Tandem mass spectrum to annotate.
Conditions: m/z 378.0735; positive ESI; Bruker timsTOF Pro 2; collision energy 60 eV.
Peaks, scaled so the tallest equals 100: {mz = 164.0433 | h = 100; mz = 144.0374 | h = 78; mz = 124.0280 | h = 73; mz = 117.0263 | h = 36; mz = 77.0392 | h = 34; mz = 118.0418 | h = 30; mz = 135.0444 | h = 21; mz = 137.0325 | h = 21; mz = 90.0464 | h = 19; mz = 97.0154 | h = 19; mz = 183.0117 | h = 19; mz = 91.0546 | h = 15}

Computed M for [M+H]+: 378.0735 - 1.0073 = 377.0662
Of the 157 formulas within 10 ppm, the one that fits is C14H14F3N3O4S (+1.4 ppm, RDBE 8).
Key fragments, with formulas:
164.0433 C5H5F3N3+, loss of C9H10O4S
137.0325 C4H4F3N2+, loss of C10H11NO4S
135.0444 C8H7O2+, loss of C6H8F3N3O2S
117.0263 C4H3F2N2+, loss of C10H12FNO4S
91.0546 C7H7+, loss of C7H8F3N3O4S
Cleaved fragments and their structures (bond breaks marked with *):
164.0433 *Cn1ncc(N*)c1C(F)(F)F
137.0325 *c1cnn(*)c1C(F)(F)F
135.0444 *c1ccc(C(=O)O)c(C)c1
91.0546 *c1ccc(*)c(C)c1
The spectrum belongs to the C14H14F3N3O4S compound c1nn(CC)c(C(F)(F)F)c1NS(=O)(=O)c1ccc(C(=O)O)c(C)c1.
